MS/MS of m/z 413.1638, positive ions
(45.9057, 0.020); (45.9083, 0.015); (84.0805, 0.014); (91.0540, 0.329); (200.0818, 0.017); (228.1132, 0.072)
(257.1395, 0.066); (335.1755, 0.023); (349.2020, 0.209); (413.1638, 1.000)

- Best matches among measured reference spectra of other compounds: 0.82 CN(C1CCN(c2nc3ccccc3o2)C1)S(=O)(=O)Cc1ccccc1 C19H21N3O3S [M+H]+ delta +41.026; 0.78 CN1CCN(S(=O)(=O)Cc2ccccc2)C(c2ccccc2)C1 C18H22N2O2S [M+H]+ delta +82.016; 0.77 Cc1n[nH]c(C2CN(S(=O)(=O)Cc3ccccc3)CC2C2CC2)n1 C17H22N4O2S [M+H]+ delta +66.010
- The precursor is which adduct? [M+H]+
- Deduce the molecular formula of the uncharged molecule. C21H24N4O3S
- Exercise: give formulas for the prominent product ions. 257.1395 C14H17N4O+; 228.1132 C13H14N3O+; 91.0540 C7H7+
- Connectivity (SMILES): CN(C1CCN(c2nc3ccccc3c(=O)n2C)C1)S(=O)(=O)Cc1ccccc1
- Instrument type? Orbitrap ID-X
- Energy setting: NCE 20
